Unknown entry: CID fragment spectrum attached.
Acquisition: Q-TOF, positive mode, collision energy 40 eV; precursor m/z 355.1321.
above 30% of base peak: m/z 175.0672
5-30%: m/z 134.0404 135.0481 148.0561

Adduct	[M+H]+
Neutral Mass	354.1241
Precursor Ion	C17H16FN6O2+
Fragments	175.0672 C10H8FN2+
Formula	C17H15FN6O2
Name	7-{[1-(3-fluorophenyl)-1H-pyrazol-3-yl]methyl}-1,3-dimethyl-2,3,6,7-tetrahydro-1H-purine-2,6-dione
Smiles	Cn1c(=O)c2c(ncn2Cc2ccn(-c3cccc(F)c3)n2)n(C)c1=O
